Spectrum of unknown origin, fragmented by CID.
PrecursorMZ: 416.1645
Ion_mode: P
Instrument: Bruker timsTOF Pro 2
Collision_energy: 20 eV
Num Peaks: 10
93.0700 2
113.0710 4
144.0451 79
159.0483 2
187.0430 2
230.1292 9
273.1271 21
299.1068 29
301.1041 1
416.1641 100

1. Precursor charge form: [M+H]+
2. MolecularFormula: C21H25N3O4S
3. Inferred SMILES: O=C(c1cc2ccccc2[nH]1)N1CCN(C(=O)C2CC23CCS(=O)(=O)CC3)CC1
